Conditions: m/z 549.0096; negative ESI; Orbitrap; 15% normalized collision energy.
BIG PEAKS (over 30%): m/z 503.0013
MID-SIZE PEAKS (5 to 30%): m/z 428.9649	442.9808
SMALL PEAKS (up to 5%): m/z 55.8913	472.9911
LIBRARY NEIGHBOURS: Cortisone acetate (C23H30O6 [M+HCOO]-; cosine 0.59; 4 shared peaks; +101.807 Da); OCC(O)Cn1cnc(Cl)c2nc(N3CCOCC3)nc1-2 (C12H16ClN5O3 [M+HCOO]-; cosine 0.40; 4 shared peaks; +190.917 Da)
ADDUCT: [M+HCOO]-
FORMULA: C17H15F2IN4O4
FRAGMENTS: 503.0013 C17H14F2IN4O4-
SMILES: Cn1c(=O)c(F)c(Nc2ccc(I)cc2F)c2c(=O)n(CC(O)CO)cnc21
